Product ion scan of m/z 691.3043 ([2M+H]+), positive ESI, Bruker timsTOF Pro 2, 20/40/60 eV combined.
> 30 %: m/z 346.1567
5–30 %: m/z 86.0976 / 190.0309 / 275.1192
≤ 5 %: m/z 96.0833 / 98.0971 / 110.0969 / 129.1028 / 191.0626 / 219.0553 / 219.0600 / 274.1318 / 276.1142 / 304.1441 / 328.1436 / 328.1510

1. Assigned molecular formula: C18H20FN3O3
2. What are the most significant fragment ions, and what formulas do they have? 346.1567 C18H21FN3O3+
3. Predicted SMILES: O=C1CCN(C(=O)c2cc3cc(F)ccc3nc2O)CCCCCN1
